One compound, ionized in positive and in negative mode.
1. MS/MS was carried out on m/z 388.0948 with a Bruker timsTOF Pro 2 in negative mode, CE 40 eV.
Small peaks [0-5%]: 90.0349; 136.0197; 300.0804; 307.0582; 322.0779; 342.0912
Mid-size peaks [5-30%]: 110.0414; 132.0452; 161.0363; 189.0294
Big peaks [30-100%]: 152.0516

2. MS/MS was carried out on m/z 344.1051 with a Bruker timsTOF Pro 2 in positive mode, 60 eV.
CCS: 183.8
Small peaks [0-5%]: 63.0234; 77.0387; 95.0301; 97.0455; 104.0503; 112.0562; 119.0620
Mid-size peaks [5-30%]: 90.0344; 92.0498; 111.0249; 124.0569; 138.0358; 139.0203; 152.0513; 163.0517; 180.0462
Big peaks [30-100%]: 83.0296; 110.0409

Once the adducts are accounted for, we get 343.0966 from 388.0948 as [M+HCOO]-; 343.0978 from 344.1051 as [M+H]+.
1. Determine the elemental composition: C17H14FN3O4
2. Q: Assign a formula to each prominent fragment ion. from the [M+H]+ precursor, 180.0462 C9H7FNO2+, 152.0513 C8H7FNO+, 138.0358 C7H5FNO+, 110.0409 C6H5FN+, 92.0498 C6H6N+
3. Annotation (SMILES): CC(=O)Nc1ccc(F)c(C(=O)Nc2ccc3c(c2)oc(=O)n3C)c1
4. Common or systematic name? 5-acetamido-2-fluoro-N-(3-methyl-2-oxo-2,3-dihydro-1,3-benzoxazol-6-yl)benzamide
